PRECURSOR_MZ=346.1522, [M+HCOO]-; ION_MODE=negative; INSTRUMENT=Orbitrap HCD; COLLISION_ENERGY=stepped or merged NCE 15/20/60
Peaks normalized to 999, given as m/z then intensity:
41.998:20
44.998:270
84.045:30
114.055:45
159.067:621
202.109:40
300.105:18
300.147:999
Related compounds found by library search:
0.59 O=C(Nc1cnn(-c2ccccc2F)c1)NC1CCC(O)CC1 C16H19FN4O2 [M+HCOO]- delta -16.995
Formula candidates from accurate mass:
C15H19N5O2 (+0.4 ppm), C7H21ClFN9O (-0.5 ppm), C12H23ClF3N3 (+2.4 ppm), C12H20FN5O3 (-3.4 ppm), C14H23NO6 (+4.8 ppm); 11 CHNOPSFCl formulas within 5 ppm
Which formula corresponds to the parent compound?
C15H19N5O2
Annotate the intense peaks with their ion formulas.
300.147 C15H18N5O2-
Proposed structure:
O=C(NCCNc1cc(-n2cccc2)ncn1)C1CCCO1
